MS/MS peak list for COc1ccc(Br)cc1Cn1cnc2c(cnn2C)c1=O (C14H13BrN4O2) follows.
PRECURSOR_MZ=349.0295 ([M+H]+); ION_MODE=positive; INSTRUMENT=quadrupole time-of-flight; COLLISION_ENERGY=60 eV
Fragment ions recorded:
mass/charge INTENSITY Ion
90.047 100 C7H6+
168.967 57 C7H6Br+
89.039 46 C7H5+
91.055 7 C7H7+
92.062 4 C7H8+
92.065 4
93.064 2
Ion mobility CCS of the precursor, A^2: 169.2
